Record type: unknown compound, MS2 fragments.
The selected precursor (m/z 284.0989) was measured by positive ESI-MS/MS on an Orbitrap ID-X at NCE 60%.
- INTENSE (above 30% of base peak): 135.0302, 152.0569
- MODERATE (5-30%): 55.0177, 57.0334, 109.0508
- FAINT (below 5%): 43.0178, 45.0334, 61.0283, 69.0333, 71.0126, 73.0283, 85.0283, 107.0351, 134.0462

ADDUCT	[M+H]+
NEUTRAL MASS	283.0917
FRAGMENTS	152.0569 C5H6N5O+; 135.0302 C5H3N4O+; 109.0508 C4H5N4+; 57.0334 C3H5O+; 55.0177 C3H3O+
NEUTRAL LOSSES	C5H8O4 (an anhydropentose) to 152.0569
FORMULA	C10H13N5O5
CLASS	Nucleosides, nucleotides, and analogues > Purine nucleosides
GROUPS	alcohol, aniline nitrogen, imidazole, pyrimidine
NAME	isoguanosine
SMILES	Nc1[nH]c(=O)nc2c1ncn2C1OC(CO)C(O)C1O
REPORTED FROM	Croton tiglium
